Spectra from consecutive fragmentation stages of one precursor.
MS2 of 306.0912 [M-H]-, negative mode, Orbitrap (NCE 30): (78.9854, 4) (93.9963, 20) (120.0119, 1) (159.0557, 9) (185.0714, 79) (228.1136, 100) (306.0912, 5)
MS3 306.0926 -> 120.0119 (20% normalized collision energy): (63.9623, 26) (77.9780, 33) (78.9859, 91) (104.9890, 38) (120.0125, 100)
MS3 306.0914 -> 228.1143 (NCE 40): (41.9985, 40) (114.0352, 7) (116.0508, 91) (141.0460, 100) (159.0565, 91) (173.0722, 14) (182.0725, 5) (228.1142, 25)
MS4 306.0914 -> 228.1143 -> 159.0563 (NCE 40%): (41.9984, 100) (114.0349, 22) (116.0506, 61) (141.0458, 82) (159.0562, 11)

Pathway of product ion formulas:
C14H16N3O3S- -(C11H10N2O)-> C3H6NO2S-
C14H16N3O3S- -(CH2O2S)-> C13H14N3O- -(C4H7N)-> C9H7N2O-
Question: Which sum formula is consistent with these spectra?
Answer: C14H17N3O3S
Question: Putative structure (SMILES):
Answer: CS(=O)(=O)N1CCN(C(=O)c2cccc3cc[nH]c23)CC1
